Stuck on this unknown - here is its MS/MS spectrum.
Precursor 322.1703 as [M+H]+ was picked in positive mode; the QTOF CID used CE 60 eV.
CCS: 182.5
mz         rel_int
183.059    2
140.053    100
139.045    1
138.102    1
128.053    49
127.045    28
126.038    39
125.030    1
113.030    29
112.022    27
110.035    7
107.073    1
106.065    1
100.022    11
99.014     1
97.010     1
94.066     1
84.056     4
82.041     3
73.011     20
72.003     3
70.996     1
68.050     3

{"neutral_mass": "321.1623", "precursor_ion": "C15H24N5OS+", "fragments": "140.053 C7H10NS+, 128.053 C6H10NS+, 126.038 C6H8NS+", "formula": "C15H23N5OS", "rdbe": "7", "groups": "urea; pyrazole; thiazole", "smiles": "Cc1csc(C(C)CNC(=O)Nc2cnn(CC(C)C)c2)n1"}
